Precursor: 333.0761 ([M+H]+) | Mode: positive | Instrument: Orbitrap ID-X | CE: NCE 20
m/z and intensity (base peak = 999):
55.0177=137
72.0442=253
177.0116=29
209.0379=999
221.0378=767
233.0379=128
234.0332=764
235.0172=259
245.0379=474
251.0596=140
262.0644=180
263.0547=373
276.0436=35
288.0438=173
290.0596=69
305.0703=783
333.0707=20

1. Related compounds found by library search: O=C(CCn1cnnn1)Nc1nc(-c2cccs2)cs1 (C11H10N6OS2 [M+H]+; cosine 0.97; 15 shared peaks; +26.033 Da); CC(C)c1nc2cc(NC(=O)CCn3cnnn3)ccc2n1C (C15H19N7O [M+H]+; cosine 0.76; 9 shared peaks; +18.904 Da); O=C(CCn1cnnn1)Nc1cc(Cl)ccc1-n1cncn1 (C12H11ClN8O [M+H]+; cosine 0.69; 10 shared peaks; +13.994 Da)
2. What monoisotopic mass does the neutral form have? 332.0692
3. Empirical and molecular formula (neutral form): C13H12N6O3S
4. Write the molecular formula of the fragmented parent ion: C13H13N6O3S+
5. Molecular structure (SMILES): COC(=O)c1ccc2nc(NC(=O)CCn3cnnn3)sc2c1
